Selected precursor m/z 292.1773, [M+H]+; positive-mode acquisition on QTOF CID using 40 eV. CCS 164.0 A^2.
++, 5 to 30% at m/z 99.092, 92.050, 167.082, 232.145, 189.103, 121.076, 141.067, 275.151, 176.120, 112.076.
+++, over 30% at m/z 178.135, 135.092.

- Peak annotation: 178.135 C10H16N3+, 135.092 C8H11N2+, 99.092 C5H11N2+
- Which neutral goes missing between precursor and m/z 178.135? C4H6N2O2
- Predicted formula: C14H21N5O2
- rdbe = 7
- Notes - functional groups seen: amide, tertiary amine, urea, pyridine, piperazine
- Name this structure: (3-oxo-3-{4-[(pyridin-2-yl)methyl]piperazin-1-yl}propyl)urea
- Please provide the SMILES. NC(=O)NCCC(=O)N1CCN(Cc2ccccn2)CC1
